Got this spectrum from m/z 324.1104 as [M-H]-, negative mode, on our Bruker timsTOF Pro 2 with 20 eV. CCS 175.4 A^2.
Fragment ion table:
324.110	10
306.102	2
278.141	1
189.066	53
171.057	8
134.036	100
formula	C16H15N5O3
smiles	NC(=O)c1ccccc1NC(=O)CCn1nc2ccccn2c1=O
